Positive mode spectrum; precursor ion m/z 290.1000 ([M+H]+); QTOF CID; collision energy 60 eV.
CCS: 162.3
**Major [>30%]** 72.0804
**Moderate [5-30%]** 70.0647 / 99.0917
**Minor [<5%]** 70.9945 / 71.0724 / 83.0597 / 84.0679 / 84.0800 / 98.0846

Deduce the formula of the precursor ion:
C11H20N3O2S2+
Base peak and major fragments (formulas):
99.0917 C5H11N2+; 72.0804 C4H10N+; 70.0647 C4H8N+
Determine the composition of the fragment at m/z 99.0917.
C5H11N2+
Deduce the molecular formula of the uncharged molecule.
C11H19N3O2S2
Which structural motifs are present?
tertiary amine; sulfonamide; piperazine; thiazole
What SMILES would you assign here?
CCN1CCN(S(=O)(=O)c2sc(C)nc2C)CC1
